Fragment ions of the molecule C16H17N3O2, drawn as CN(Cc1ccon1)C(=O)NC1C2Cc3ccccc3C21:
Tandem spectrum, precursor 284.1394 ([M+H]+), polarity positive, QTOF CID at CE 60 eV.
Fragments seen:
82.030 / 100 | 91.056 / 2 | 113.072 / 2 | 115.055 / 3 | 117.071 / 4 |
127.055 / 28 | 128.063 / 63 | 144.080 / 2
Ion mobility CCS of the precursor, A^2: 234.9
